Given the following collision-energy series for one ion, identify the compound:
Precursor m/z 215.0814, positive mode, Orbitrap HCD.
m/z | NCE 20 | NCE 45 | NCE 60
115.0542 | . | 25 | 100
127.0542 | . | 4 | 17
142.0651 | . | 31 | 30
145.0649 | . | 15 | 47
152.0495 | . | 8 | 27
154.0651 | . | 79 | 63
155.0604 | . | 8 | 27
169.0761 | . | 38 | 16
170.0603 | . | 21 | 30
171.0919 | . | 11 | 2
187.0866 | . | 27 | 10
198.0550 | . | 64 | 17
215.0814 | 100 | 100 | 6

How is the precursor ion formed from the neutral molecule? [M+H]+. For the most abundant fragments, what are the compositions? 198.0550 C12H8NO2+, 187.0866 C11H11N2O+, 171.0919 C11H11N2+, 170.0603 C11H8NO+, 169.0761 C11H9N2+, 154.0651 C11H8N+, 152.0495 C11H6N+. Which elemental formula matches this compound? C12H10N2O2. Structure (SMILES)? Nc1ncc(C(=O)O)cc1-c1ccccc1.
